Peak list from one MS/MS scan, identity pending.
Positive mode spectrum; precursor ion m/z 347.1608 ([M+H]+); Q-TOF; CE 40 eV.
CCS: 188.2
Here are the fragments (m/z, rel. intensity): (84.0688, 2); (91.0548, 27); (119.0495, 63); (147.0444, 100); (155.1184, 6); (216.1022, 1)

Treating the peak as [M+H]+ leaves a neutral of 347.1608 - 1.0073 = 346.1535 Da.
A 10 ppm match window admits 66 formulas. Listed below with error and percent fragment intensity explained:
C11H22N8O3S -0.1 ppm, 100%
C18H22N2O5 +1.9 ppm, 100%
C19H18N6O -2.0 ppm, 100%
C11H20ClFN10 -2.8 ppm, 100%
Equal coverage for C18H22N2O5 and C19H18N6O in the MS/MS; the formula we report is C18H22N2O5 (+1.9 ppm, RDBE 9).
Can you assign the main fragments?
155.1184 C8H15N2O+, loss of C10H8O4
147.0444 C9H7O2+, loss of C9H16N2O3
119.0495 C8H7O+, loss of C10H16N2O4
91.0548 C7H7+, loss of C11H16N2O5; benzyl/tropylium
The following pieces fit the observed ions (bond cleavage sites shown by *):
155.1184 *N1CCN(C2(*)CCOC2)CC1
147.0444 *C(=O)c1ccc2c(c1)COC2
119.0495 *c1ccc2c(c1)COC2
Taken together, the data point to C1CN(C(=O)c2ccc3c(c2)COC3)CCN1C1(C(=O)O)CCOC1 (C18H22N2O5).
